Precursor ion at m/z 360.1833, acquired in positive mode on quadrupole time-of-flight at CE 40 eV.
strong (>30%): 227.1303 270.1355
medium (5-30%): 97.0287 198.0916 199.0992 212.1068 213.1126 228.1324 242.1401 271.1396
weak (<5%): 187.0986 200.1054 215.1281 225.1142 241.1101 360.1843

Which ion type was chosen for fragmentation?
[M+H]+
Which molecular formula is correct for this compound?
C18H22FN5O2
SMILES:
Cn1cc(-c2ccnc(C3CCN(C(=O)C4(F)CCOC4)CC3)n2)cn1
Substance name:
2-[1-(3-fluorooxolane-3-carbonyl)piperidin-4-yl]-4-(1-methyl-1H-pyrazol-4-yl)pyrimidine
